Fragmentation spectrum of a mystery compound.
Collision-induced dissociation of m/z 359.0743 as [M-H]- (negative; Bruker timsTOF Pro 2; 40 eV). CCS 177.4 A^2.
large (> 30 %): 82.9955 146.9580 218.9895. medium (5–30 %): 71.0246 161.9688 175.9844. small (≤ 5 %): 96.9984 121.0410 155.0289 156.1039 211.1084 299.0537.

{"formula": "C14H20N2O5S2", "smiles": "O=C(O)CC1(NC(=O)CNS(=O)(=O)c2cccs2)CCCCC1", "name": "2-{1-[2-(thiophene-2-sulfonamido)acetamido]cyclohexyl}acetic acid"}
